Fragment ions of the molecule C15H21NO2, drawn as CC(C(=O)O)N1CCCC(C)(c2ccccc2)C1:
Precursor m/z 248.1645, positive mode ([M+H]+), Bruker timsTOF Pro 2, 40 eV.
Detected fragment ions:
ProductMz	rel. int. %	assignment
79.055	3	C6H7+
81.071	4	C6H9+
91.055	100	C7H7+
105.071	19	C8H9+
115.055	7	C9H7+
117.070	26	C9H9+
131.086	3	C10H11+
202.159	5	C14H20N+
CCS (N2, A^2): 156.4
